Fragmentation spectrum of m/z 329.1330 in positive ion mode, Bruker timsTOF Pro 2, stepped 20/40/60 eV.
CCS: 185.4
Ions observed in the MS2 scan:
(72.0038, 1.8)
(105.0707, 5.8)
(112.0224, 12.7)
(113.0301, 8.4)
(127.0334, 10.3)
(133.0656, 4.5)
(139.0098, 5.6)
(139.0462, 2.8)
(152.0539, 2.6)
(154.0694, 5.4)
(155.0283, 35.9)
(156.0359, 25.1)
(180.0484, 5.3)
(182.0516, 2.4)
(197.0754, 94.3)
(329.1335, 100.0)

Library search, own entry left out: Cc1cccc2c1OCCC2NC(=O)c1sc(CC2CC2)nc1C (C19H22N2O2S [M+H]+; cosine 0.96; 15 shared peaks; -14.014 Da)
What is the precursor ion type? [M+H]+
Provide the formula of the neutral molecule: C18H20N2O2S
Formula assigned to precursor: C18H21N2O2S+
Functional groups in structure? amide, benzene ring, thiazole
Assigned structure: Cc1nc(CC2CC2)sc1C(=O)NC1CCOc2ccccc21
